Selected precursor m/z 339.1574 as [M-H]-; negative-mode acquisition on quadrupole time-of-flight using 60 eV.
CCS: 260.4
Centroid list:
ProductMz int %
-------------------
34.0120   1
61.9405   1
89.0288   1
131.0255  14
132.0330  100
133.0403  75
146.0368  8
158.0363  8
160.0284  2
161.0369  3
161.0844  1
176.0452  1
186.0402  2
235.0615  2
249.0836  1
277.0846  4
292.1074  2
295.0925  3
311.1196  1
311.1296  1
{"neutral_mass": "340.1648", "precursor_ion": "C17H19N6O2-", "formula": "C17H20N6O2", "rdbe": "11", "groups": "amide, aniline nitrogen, benzene ring, imidazole, pyrimidine", "smiles": "c1cc(CNC(=O)c2ccc3[nH]c(OCC)nc3c2)nc(N(C)C)n1"}
